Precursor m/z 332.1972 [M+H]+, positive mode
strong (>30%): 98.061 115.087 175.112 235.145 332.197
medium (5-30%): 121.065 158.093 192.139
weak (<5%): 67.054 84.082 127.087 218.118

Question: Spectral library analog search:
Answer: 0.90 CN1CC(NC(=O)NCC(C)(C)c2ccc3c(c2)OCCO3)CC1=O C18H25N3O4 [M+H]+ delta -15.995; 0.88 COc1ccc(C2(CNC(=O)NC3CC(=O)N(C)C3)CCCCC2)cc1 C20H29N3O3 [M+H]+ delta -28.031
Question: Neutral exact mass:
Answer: 331.1896
Question: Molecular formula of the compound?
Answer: C18H25N3O3
Question: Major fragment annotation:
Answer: 235.145 C13H19N2O2+; 175.112 C12H15O+; 121.065 C8H9O+; 115.087 C5H11N2O+; 98.061 C5H8NO+
Question: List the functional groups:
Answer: lactam; methoxy; urea; benzene ring
Question: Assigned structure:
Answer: C1(=O)CC(NC(=O)NCC2(c3ccc(OC)cc3)CCC2)CN1C
Question: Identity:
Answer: 3-{[1-(4-methoxyphenyl)cyclobutyl]methyl}-1-[(3S)-1-methyl-5-oxopyrrolidin-3-yl]urea
Question: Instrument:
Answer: Bruker timsTOF Pro 2
Question: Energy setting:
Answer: 20 eV
Question: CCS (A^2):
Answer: 171.8
